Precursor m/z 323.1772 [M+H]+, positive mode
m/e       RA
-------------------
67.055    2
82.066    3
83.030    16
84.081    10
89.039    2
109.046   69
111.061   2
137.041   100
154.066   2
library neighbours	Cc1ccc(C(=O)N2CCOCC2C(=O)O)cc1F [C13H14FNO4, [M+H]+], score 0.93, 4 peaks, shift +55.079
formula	C17H23FN2O3
precursor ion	C17H24FN2O3+
smiles	COCCC(=O)N1CCC(NC(=O)c2cc(C)ccc2F)CC1
instrument	Bruker timsTOF Pro 2
collision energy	60 eV
ccs	177.5
